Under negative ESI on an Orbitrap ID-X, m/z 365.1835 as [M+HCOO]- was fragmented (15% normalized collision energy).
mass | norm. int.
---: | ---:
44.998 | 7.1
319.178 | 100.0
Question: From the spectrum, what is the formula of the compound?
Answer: C16H24N4O3
Question: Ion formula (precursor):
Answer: C17H25N4O5-
Question: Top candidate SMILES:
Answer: COC(=O)c1nccc(NCCNC(=O)CC2CCCCC2)n1
